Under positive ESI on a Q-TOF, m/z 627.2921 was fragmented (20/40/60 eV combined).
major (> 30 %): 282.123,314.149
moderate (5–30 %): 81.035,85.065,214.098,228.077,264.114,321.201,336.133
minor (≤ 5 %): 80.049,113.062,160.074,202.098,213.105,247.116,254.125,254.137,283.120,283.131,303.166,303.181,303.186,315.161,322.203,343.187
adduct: [2M+H]+
formula: C17H19N3O3
fragments: 314.149 C17H20N3O3+; 282.123 C16H16N3O2+; 228.077 C12H10N3O2+; 214.098 C12H12N3O+; 85.065 C5H9O+
smiles: COC(c1nc(-c2cccc(N3CCCC3=O)c2)no1)C1CC1
